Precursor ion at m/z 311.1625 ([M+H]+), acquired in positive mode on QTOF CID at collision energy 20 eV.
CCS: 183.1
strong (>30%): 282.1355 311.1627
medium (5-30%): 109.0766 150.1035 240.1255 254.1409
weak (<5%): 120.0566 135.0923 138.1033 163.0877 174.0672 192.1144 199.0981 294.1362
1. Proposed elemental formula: C16H18N6O
2. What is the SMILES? o1nc(-c2ccncc2)nc1C1CNCC1c1cnn(C)c1C
3. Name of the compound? rac-4-{5-[(3R,4S)-4-(1,5-dimethyl-1H-pyrazol-4-yl)pyrrolidin-3-yl]-1,2,4-oxadiazol-3-yl}pyridine
